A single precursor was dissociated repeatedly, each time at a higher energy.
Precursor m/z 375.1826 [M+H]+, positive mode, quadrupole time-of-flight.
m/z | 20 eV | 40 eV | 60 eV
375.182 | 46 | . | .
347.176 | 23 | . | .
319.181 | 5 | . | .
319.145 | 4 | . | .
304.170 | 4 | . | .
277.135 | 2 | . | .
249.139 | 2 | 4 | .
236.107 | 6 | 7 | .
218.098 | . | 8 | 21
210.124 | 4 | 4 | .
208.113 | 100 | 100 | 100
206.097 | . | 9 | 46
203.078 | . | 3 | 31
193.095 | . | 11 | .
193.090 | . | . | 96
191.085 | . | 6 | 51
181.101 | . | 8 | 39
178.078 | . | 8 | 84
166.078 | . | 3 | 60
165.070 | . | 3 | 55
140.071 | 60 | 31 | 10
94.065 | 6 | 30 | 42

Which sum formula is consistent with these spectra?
C22H22N4O2
Structural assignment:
O=C(c1cn(C2CCOC2)nn1)N1CCc2ccc(-c3ccccc3)cc2C1
